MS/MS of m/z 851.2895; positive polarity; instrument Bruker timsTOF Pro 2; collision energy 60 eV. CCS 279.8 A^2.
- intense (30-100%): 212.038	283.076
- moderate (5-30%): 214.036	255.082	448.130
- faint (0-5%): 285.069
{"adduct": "[2M+H]+", "formula": "C22H23N3O4S", "precursor_ion": "C44H47N6O8S2+", "fragments": "212.038 C9H10NO3S+", "groups": "amide; sulfonamide; benzene ring", "smiles": "CN(CC(=O)Nc1cccc2ccccc12)C(=O)c1cccc(S(=O)(=O)N(C)C)c1"}
